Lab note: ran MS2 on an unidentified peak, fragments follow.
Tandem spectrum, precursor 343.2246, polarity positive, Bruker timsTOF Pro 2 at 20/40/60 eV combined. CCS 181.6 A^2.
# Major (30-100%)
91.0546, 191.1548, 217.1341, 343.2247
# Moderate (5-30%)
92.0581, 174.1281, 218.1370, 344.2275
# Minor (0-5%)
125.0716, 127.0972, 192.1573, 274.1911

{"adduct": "[M+H]+", "formula": "C18H26N6O", "smiles": "C1(NC(=O)NC(C)Cn2cncn2)CN(Cc2ccccc2)CC1C"}
